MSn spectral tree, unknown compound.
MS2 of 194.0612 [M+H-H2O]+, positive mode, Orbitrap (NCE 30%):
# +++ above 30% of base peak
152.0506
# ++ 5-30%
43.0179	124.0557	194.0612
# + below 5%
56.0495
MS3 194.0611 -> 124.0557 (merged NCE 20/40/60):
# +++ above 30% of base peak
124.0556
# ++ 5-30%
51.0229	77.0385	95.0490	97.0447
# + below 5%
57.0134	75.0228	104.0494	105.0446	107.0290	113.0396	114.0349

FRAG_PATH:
C10H9FNO2+ -(C3H2O2)-> C7H7FN+
FORMULA	C10H10FNO3
SMILES	CC(=O)N(C)c1c(F)cccc1C(=O)O
